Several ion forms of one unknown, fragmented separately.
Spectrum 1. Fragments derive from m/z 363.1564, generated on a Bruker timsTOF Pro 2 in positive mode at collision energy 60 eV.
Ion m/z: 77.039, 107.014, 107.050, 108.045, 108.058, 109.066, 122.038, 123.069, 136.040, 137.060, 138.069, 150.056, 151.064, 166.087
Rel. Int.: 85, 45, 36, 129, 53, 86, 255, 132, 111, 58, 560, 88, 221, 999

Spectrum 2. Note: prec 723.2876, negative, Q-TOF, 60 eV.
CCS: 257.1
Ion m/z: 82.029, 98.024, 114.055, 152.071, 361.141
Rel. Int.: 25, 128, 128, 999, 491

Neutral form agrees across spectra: 362.1491 from 363.1564 as [M+H]+, 362.1474 from 723.2876 as [2M-H]-.
Formula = C18H22N2O6
Fragments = from the [2M-H]- precursor, 361.141 C18H21N2O6-; 152.071 C8H10NO2-; 114.055 C5H8NO2-; 98.024 C4H4NO2-
Smiles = COc1cc(OC)cc(N2CC(C(=O)N3CCC(C(=O)O)C3)CC2=O)c1
